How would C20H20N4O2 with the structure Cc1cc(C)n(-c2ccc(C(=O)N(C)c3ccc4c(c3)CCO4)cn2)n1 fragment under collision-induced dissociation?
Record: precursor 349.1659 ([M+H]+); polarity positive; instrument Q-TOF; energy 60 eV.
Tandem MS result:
> 30 %	95.0611 [C5H7N2+]; 96.0690 [C5H8N2+]; 131.0613; 132.0688; 173.0956
5–30 %	130.0662 [C9H8N+]; 144.0818 [C10H10N+]; 145.0766; 146.0840; 148.0765 [C9H10NO+]; 158.0698; 172.0876 [C10H10N3+]; 200.0817 [C11H10N3O+]
Collision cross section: 187.4
